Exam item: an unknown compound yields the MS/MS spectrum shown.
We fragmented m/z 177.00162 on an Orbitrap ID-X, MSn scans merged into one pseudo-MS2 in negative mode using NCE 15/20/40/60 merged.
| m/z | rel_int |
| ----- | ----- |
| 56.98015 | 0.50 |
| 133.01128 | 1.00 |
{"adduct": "[M-H]-", "precursor_ion": "C9H5O2S-", "fragments": "133.01128 C8H5S-", "neutral_losses": "CO2 (carbon dioxide) to 133.01128", "formula": "C9H6O2S", "class": "1-benzothiophenes", "smiles": "O=C(O)c1cc2ccccc2s1"}
